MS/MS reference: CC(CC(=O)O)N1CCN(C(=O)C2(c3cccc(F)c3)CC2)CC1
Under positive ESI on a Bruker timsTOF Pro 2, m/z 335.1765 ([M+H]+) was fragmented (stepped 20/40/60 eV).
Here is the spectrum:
BEGIN PEAKS
109.046,20 C7H6F+
113.108,5 C6H13N2+
115.055,44
133.046,23 C9H6F+
135.061,100 C9H8F+
163.056,7 C10H8FO+
275.155,23 C16H20FN2O+
335.177,67 C18H24FN2O3+
END PEAKS
CCS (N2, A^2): 176.9
